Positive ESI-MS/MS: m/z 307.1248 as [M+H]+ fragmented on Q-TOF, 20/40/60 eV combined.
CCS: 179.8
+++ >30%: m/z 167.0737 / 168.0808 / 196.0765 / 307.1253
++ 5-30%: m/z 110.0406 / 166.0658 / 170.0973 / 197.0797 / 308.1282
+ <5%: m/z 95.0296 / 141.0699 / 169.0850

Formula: C19H15FN2O
Groups: amide, benzene ring, pyridine, aryl fluoride
Smiles: Cc1c(C(=O)Nc2cccc(F)c2)cccc1-c1ccccn1
